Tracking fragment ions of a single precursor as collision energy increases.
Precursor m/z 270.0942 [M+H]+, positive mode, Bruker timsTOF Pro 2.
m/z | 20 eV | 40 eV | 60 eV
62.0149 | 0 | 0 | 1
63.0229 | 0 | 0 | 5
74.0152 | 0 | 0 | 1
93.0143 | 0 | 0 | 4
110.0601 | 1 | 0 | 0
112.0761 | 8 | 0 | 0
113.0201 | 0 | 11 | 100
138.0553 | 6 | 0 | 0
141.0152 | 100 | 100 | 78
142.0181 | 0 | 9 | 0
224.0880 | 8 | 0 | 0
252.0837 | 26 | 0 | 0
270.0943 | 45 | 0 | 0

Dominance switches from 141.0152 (C7H3F2O+) to 113.0201 (C6H3F2+) across the collision energy range.
fragments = 252.0837 C13H12F2NO2+; 141.0152 C7H3F2O+; 113.0201 C6H3F2+
formula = C13H13F2NO3
smiles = Fc1cccc(F)c1C(=O)N1CCC(C(=O)O)C1C
